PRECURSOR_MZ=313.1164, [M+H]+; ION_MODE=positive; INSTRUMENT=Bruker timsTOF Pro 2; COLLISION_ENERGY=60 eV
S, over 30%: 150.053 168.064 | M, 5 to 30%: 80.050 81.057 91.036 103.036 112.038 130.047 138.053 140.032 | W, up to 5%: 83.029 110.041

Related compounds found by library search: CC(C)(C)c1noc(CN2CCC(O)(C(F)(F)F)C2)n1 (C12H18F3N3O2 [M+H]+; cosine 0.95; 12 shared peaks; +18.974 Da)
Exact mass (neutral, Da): 312.1086
Anyone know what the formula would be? C15H15F3N2O2
Molecular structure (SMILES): OC1(C(F)(F)F)CCN(Cc2cc(-c3ccccc3)on2)C1
